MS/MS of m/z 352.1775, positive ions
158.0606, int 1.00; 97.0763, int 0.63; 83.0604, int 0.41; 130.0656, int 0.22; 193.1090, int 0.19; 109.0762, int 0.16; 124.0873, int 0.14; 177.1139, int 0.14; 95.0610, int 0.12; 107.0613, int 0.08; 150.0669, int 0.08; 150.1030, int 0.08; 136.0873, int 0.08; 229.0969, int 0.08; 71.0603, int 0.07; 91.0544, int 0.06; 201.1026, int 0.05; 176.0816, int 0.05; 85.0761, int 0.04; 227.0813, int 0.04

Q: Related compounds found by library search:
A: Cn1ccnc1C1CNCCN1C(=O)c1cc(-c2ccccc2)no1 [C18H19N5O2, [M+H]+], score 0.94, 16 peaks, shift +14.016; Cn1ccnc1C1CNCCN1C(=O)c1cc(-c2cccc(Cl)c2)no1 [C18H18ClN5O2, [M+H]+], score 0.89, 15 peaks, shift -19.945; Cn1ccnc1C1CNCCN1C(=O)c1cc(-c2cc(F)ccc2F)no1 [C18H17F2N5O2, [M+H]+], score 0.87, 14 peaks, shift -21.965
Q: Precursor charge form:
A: [M+H]+
Q: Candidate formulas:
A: C19H21N5O2 (+2.0 ppm), C11H22F5N5O2 (+2.4 ppm), C14H22ClN9 (+4.4 ppm), C14H19F2N9 (-8.3 ppm), C17H31Cl2NO2 (-8.4 ppm); 40 CHNOPSFCl formulas within 10 ppm
Q: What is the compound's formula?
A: C19H21N5O2
Q: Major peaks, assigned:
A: 158.0606 C10H8NO+; 97.0763 C5H9N2+; 83.0604 C4H7N2+
Q: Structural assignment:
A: Cc1ccc(-c2cc(C(=O)N3CCNCC3c3nccn3C)on2)cc1
Q: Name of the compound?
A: 2-(1-methyl-1H-imidazol-2-yl)-1-[3-(4-methylphenyl)-1,2-oxazole-5-carbonyl]piperazine
Q: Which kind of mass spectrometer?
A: Bruker timsTOF Pro 2
Q: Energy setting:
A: 40 eV
Q: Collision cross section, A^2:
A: 192.9
